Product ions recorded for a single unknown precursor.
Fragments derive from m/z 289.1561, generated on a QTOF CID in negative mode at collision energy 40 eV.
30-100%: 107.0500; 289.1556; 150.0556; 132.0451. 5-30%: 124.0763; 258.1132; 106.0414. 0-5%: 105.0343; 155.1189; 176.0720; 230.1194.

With [M-H]- as the ion type, we get M = 289.1561 + 1.0073 = 290.1634.
Mass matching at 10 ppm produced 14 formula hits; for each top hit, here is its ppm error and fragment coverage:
C16H22N2O3 +1.2 ppm, 96%
C11H23ClN6O +4.1 ppm, 79%
C10H23N6O2P +4.7 ppm, 76%
C16H22N2O3 was retained as the molecular formula: +1.2 ppm, RDBE 7, best fragment agreement.
Breaking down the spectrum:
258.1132 C15H16NO3-, loss of methylamine (CH5N)
150.0556 C8H8NO2-, loss of C8H13NO
132.0451 C8H6NO-, loss of C8H15NO2
124.0763 C7H10NO-, loss of C9H11NO2
107.0500 C7H7O-, loss of C9H14N2O2
106.0414 C7H6O-, loss of C9H15N2O2
105.0343 C7H5O-, loss of C9H16N2O2
These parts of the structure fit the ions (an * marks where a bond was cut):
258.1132 *C(=O)C1CCC(NC(=O)c2cccc(C)c2O)CC1
150.0556 *NC(=O)c1cccc(C)c1O
132.0451 *NC(=O)c1cccc(C)c1*
107.0500 *c1cccc(C)c1O
The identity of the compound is CNC(=O)C1CCC(NC(=O)c2cccc(C)c2O)CC1, formula C16H22N2O3.
